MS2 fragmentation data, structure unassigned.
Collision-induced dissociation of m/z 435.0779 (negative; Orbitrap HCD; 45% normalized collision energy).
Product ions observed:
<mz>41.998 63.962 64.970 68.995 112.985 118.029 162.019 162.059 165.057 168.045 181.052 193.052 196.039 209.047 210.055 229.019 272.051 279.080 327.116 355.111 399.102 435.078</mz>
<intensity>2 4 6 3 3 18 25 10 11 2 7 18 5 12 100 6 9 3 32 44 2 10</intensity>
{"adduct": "[M-H]-", "formula": "C20H21ClN2O5S", "groups": "carboxylic acid; amide; sulfonamide; benzene ring; aryl chloride", "smiles": "O=C(Nc1ccccc1C(=O)O)c1cc(S(=O)(=O)N2CCCCCC2)ccc1Cl", "name": "2-[5-(Azepane-1-sulfonyl)-2-chloro-benzoylamino]-benzoic acid"}
